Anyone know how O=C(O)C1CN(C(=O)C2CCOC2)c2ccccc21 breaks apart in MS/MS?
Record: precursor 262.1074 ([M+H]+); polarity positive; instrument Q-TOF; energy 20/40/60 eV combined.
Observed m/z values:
262.107 31
164.071 63
118.065 100
117.058 5
116.049 5
99.044 27
91.054 15
71.050 8
CCS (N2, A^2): 154.3
